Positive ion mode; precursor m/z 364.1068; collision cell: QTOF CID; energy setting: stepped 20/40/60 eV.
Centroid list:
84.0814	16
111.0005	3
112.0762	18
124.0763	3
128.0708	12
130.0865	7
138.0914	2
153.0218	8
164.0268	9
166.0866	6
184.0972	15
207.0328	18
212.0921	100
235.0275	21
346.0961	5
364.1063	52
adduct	[M+H]+
formula	C17H18ClN3O4
smiles	O=C(O)C1CCCN(C(=O)CCc2nc(-c3ccc(Cl)cc3)no2)C1
